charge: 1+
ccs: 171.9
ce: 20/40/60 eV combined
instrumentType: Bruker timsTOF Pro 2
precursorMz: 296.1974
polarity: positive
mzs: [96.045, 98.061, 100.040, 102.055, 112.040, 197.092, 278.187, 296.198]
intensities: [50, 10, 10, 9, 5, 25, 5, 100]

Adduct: [M+H]+
Neutral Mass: 295.1896
Formula: C15H25N3O3
Precursor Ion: C15H26N3O3+
Neutral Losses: H2O (water) to 278.187
Rdbe: 5
Smiles: Cc1cnc(COCC(=O)NCCN2CCCC2(C)C)o1
